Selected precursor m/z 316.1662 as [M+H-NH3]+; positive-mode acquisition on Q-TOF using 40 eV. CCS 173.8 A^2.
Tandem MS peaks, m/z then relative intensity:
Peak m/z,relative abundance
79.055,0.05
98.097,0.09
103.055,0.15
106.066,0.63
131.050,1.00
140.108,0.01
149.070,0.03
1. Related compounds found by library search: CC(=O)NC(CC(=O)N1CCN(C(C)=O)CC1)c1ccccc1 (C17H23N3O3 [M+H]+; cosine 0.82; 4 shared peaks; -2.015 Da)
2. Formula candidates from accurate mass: C17H24N4O3 (+1.9 ppm), C16H29ClN2O3 (-3.6 ppm), C13H28F3N2O2P (+4.3 ppm), C15H21FN8 (-5.6 ppm); 25 CHNOPSFCl formulas within 10 ppm
3. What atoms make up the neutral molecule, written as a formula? C17H24N4O3
4. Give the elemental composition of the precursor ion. C17H22N3O3+
5. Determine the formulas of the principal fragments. 149.070 C8H9N2O+, 131.050 C9H7O+, 106.066 C7H8N+, 103.055 C8H7+, 98.097 C6H12N+, 79.055 C6H7+
6. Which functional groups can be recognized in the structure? amide, urea, benzene ring
7. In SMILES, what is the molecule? NC(=O)CN(C(=O)CC(NC(N)=O)c1ccccc1)C1CCCC1
